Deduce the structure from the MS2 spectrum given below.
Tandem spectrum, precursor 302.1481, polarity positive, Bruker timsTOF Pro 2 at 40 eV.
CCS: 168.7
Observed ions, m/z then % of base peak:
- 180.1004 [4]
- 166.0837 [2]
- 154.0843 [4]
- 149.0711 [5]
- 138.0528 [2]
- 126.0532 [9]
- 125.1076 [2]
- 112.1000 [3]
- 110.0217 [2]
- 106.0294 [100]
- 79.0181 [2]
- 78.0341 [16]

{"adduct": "[M+H]+", "formula": "C14H18F3N3O", "smiles": "CC1(C)CN(CC(F)(F)F)CCN1Cc1ccc(C#N)o1"}
